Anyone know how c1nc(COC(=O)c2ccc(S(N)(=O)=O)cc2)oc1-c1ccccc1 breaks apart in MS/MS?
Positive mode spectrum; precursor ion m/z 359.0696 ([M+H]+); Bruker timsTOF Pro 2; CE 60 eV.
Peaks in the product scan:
105.0337 [20] C7H5O+ / 103.0547 [100] / 77.0390 [25] C6H5+
CCS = 193.1
